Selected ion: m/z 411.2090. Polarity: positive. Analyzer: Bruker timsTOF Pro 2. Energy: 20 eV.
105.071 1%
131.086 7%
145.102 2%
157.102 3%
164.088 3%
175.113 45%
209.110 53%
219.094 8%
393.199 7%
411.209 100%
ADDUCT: [M+H]+
FORMULA: C24H27FN2O3
SMILES: c1ccc(C2(C(=O)NC3CCCN(c4ccccc4F)C3=O)CCOCC2)c(C)c1
